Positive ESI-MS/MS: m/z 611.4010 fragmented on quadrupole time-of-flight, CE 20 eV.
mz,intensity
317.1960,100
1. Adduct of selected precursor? [2M+Na]+
2. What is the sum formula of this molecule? C15H26N4O2
